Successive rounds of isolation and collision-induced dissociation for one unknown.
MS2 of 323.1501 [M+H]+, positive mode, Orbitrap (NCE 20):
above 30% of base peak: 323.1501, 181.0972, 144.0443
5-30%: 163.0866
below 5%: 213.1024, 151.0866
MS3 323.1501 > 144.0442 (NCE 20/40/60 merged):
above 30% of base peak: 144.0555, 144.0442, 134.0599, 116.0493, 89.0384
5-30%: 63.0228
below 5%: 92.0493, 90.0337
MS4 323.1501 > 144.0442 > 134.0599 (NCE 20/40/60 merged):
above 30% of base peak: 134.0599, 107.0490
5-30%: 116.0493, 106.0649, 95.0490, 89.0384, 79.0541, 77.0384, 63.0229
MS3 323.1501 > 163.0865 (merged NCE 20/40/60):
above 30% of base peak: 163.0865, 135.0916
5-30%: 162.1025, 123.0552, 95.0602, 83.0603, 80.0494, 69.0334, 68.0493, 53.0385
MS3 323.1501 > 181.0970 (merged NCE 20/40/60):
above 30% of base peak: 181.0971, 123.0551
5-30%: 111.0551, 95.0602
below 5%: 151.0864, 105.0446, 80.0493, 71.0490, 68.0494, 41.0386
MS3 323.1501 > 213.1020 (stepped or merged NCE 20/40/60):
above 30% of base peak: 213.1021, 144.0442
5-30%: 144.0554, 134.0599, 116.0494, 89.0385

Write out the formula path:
C18H19N4O2+ -(C9H13N3O)-> C9H6NO+
C18H19N4O2+ -(C9H8N2O)-> C9H11N2O+
C18H19N4O2+ -(C5H6N2O)-> C13H13N2O+
Formula: C18H18N4O2
Smiles: Cc1ccc(=O)n(CC2CN(C(=O)c3ccc4cc[nH]c4c3)C2)n1
